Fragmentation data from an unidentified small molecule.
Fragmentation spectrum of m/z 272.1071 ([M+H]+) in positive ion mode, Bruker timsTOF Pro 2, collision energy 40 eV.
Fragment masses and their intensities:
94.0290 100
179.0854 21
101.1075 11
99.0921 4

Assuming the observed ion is [M+H]+, M is 272.1071 - 1.0073 = 271.0998 Da.
formula_candidates=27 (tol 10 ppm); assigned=C11H17N3O3S; error=+2.8 ppm; rdbe=5
Fragment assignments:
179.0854 C6H15N2O2S+, loss of C5H3NO
101.1075 C5H13N2+, loss of C6H5NO3S
99.0921 C5H11N2+, loss of C6H7NO3S
94.0290 C5H4NO+, loss of C6H14N2O2S
Substructures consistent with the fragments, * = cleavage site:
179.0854 *N1CCCN(S(C)(=O)=O)CC1
101.1075 *N1CCCN(*)CC1
99.0921 *N1CCCN(*)CC1
94.0290 *C(=O)c1cc[nH]c1
The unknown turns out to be 1-methanesulfonyl-4-(1H-pyrrole-3-carbonyl)-1,4-diazepane; its formula is C11H17N3O3S and its SMILES is CS(=O)(=O)N1CCCN(C(=O)c2cc[nH]c2)CC1.
